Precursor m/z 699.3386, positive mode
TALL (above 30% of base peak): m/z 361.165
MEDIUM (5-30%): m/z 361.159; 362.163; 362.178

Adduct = [2M+Na]+
Formula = C19H22N4O2
Instrument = Bruker timsTOF Pro 2
Collision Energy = 40 eV
Ccs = 254.0
